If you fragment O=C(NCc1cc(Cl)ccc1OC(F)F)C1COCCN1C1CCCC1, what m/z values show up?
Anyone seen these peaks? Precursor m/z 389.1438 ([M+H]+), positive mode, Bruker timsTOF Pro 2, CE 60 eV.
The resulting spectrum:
strong (>30%): 86.061 154.124
medium (5-30%): 143.007
weak (<5%): 141.011 191.007
Collision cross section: 186.4
